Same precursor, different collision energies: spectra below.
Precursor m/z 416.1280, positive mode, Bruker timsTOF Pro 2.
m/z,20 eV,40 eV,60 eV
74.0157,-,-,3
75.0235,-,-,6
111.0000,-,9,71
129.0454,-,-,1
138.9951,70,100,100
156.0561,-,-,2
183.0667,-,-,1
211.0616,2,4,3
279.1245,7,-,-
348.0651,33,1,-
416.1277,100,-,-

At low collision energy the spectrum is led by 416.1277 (C23H19ClN5O+); at high energy, 138.9951 (C7H4ClO+) takes over.
adduct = [M+H]+
formula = C23H18ClN5O
smiles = N#Cc1c(NC(=O)c2ccccc2Cl)n(CC2CCC2)c2nc3ccccc3nc12
